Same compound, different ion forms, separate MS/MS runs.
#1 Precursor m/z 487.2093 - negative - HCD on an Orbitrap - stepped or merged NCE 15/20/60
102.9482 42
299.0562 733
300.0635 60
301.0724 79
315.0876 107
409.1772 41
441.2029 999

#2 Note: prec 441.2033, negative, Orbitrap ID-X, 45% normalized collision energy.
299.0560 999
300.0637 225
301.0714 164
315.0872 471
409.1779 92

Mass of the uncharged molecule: 442.2111 from 487.2093 as [M+HCOO]-, 442.2106 from 441.2033 as [M-H]-.
Q: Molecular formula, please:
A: C25H26N6O2
Q: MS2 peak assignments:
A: from the [M-H]- precursor, 409.1779 C24H21N6O-, 315.0872 C18H11N4O2-, 301.0714 C17H9N4O2-, 300.0637 C17H8N4O2-, 299.0560 C17H7N4O2-
Q: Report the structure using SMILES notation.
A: C#Cc1cccc(Nc2ncnc3cc(OC)c(NC(=O)N4CC5CCN(C)C5C4)cc23)c1
Q: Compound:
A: Theliatinib
